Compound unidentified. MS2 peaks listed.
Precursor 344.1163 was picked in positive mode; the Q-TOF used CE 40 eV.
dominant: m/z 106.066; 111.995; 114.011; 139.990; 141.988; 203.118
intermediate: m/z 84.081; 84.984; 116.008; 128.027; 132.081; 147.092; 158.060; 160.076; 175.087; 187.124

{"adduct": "[M+H]+", "formula": "C18H18ClN3O2", "smiles": "CCN(C(=O)c1ccncc1Cl)C1CCN(c2ccccc2)C1=O"}
